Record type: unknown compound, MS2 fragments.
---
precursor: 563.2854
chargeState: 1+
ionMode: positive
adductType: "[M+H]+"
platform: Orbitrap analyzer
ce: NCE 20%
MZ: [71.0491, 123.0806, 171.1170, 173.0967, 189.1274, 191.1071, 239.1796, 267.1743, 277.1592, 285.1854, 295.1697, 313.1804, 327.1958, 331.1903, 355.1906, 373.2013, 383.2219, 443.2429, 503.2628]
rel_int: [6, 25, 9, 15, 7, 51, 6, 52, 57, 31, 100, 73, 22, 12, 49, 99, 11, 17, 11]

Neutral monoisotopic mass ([M+H]+): 563.2854 - 1.0073 = 562.2781 Da
Within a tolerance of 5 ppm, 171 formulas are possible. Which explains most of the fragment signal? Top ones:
C25H39N8O5P 0.0 ppm, 98%
C26H39ClN8O4 -0.3 ppm, 98%
C30H42O10 +0.6 ppm, 100%
C24H35FN10O5 +0.9 ppm, 100%
C31H46O5S2 -1.0 ppm, 98%
Tie-break: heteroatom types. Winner C30H42O10 (+0.6 ppm, RDBE 10); runner-up C24H35FN10O5 needs more element kinds.
Diagnostic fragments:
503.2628 C28H39O8+, loss of acetic acid (C2H4O2)
443.2429 C26H35O6+, loss of C4H8O4
383.2219 C24H31O4+, loss of C6H12O6
373.2013 C22H29O5+, loss of C8H14O5
355.1906 C22H27O4+, loss of C8H16O6
331.1903 C20H27O4+, loss of C10H16O6
191.1071 C12H15O2+, loss of C18H28O8
173.0967 C12H13O+, loss of C18H30O9
123.0806 C8H11O+, loss of C22H32O9
Identified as O=C(C)OC1C2C(=O)C3(C)C(OC(C)=O)C4C(OC(=O)CCC)C(C)CC4(OC(C)=O)C(=O)C3(C)C2CC1(C)C (molecular formula C30H42O10).
Can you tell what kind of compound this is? Prenol lipids / Diterpenoids
